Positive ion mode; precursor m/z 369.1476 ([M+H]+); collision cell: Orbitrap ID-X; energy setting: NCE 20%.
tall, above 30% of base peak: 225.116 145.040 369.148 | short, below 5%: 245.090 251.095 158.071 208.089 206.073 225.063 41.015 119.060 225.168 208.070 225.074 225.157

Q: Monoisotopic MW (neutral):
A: 368.1404
Q: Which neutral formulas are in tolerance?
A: C20H21ClN4O (-0.2 ppm), C10H21F5N6OS (-3.9 ppm), C13H18ClFN10 (+4.0 ppm), C17H27ClF2O2S (+4.0 ppm), C9H23ClF2N6O5 (+4.5 ppm); 49 CHNOPSFCl formulas within 5 ppm
Q: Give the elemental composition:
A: C20H21ClN4O
Q: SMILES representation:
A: Cc1ccc(Cl)cc1N1CCC(CNC(=O)c2c[nH]c3ncccc23)C1
